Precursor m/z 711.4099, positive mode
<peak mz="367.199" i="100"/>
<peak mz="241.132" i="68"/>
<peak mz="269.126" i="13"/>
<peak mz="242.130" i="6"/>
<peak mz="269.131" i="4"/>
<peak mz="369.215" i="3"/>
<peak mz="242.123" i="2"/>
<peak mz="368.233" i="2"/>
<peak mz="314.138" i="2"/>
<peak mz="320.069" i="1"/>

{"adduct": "[2M+Na]+", "formula": "C20H28N2O3", "precursor_ion": "C40H56N4NaO6+", "fragments": "367.199 C20H28N2NaO3+; 269.126 C14H18N2NaO2+; 241.132 C13H18N2NaO+", "smiles": "Cc1ccccc1C(=O)NC1CCN(C(=O)C2(O)CCCCC2)CC1", "name": "N-[1-(1-hydroxycyclohexanecarbonyl)piperidin-4-yl]-2-methylbenzamide", "instrument": "Bruker timsTOF Pro 2", "collision_energy": "60 eV", "ccs": "259.3"}
